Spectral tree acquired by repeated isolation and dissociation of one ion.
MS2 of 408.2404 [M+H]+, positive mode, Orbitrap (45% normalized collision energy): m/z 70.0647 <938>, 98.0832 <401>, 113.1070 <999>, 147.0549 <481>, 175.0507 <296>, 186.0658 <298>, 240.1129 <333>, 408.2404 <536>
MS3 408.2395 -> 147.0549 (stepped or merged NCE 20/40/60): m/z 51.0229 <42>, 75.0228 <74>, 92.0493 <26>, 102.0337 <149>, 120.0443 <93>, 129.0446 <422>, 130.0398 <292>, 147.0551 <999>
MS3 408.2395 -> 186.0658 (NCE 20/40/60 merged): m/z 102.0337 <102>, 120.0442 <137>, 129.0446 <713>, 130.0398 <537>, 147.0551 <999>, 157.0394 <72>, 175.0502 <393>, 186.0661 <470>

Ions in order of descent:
C23H30N5O2+ -(C13H22N2O)-> C10H8N3O+
Q: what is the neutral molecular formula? C23H29N5O2. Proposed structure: CN1CCN(CC#CCOC2CCN(C(=O)c3cnc4ccccc4n3)CC2)CC1.
